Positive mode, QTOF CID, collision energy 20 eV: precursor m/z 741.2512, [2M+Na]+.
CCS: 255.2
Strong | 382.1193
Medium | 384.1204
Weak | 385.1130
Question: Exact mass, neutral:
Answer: 359.1304
Question: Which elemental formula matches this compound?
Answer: C18H21N3O3S
